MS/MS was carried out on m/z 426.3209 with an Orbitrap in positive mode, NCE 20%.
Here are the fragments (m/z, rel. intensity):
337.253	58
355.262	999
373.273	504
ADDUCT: [M+NH4]+
NEUTRAL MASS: 408.2876
FORMULA: C24H40O5
FRAGMENTS: 373.273 C24H37O3+, 355.262 C24H35O2+, 337.253 C24H33O+
CLASS: Bile acids, alcohols and derivatives
SMILES: CC(CCC(=O)O)C1CCC2C3C(O)CC4CC(O)CCC4(C)C3CC(O)C12C
NAME: cholic acid
REPORTED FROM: Homo sapiens, Caenorhabditis elegans
